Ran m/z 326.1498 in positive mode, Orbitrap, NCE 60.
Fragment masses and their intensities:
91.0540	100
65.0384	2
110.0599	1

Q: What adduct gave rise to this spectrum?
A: [M+H]+
Q: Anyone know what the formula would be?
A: C18H19N3O3
Q: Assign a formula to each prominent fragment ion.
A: 91.0540 C7H7+
Q: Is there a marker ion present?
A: 91.0540 = benzyl/tropylium
Q: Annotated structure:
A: O=C(NCc1ccccn1)C1COCC(=O)N1Cc1ccccc1
